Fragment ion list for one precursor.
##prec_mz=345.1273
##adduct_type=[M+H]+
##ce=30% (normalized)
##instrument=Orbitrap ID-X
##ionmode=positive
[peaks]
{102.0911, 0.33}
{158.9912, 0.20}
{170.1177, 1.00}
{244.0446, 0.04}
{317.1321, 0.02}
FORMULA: C15H21FN2O4S
SMILES: O1CCN(C(=O)CCCNS(=O)(=O)c2ccc(F)cc2)CC1C
